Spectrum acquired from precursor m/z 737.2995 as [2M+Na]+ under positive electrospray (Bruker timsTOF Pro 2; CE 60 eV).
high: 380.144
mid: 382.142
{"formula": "C16H27N3O2S2", "fragments": "380.144 C16H27N3NaO2S2+"}
